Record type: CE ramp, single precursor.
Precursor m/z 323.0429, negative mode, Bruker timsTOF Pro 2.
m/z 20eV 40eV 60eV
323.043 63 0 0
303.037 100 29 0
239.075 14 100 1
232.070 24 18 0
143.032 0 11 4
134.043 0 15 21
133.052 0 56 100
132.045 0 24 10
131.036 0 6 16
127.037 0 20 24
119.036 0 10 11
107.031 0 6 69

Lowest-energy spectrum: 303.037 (C13H8FN4O2S-) on top. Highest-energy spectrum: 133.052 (C6H5N4-) on top.
Question: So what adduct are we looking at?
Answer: [M-H]-
Question: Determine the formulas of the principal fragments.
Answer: 303.037 C13H8FN4O2S-; 133.052 C6H5N4-; 131.036 C6H3N4-; 127.037 C7H5F2-
Question: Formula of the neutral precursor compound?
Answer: C13H10F2N4O2S
Question: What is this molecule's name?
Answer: 2,5-difluoro-4-methyl-N-{[1,2,4]triazolo[4,3-a]pyridin-6-yl}benzene-1-sulfonamide
Question: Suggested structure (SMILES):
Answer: N(c1ccc2nncn2c1)S(=O)(=O)c1cc(F)c(C)cc1F
